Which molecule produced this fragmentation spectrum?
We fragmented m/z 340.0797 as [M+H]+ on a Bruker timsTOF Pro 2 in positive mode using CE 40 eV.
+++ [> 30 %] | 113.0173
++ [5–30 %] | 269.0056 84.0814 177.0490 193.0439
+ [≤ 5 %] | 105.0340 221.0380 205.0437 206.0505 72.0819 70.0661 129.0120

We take [M+H]+, so the intact neutral weighs 340.0797 - 1.0073 = 339.0724 Da.
Tolerance 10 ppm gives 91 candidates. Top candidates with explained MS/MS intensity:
C12H22NO4PS2 -1.1 ppm, 100%
C9H20F2NO6PS +2.1 ppm, 97%
C12H11F2N7OS +3.1 ppm, 100%
C14H17N3O3S2 +3.8 ppm, 100%
C11H13ClF3N5O2 +4.2 ppm, 100%
Candidate C14H17N3O3S2 preferred (+3.8 ppm, RDBE 8); candidates such as C12H22NO4PS2 achieve the same coverage only with more heteroatom kinds.
With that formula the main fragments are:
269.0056 C10H9N2O3S2+, loss of pyrrolidine (C4H9N)
193.0439 C9H9N2OS+, loss of C5H9NO2S
177.0490 C9H9N2S+, loss of C5H9NO3S
113.0173 C4H5N2S+, loss of C10H13NO3S
105.0340 C7H5O+, loss of C7H13N3O2S2
Proposed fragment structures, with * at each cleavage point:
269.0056 *S(=O)(=O)c1ccccc1OCc1nnc(C)s1
193.0439 *c1nnc(COc2ccccc2*)s1
113.0173 *Cc1nnc(C)s1
105.0340 *COc1ccccc1*
Top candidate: 2-methyl-5-{[2-(pyrrolidine-1-sulfonyl)phenoxy]methyl}-1,3,4-thiadiazole, C14H17N3O3S2, SMILES c1ccc(S(=O)(=O)N2CCCC2)c(OCc2nnc(C)s2)c1
